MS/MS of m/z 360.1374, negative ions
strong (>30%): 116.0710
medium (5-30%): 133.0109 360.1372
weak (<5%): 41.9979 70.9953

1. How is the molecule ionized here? [M-H]-
2. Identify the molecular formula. C18H23N3O3S
3. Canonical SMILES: CCCc1cc(-c2nc(CC(=O)NC(C(=O)O)C(C)C)cs2)ccn1
4. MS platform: Orbitrap ID-X, MSn scans merged into one pseudo-MS2
5. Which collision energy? stepped or merged NCE 20/30/40/60
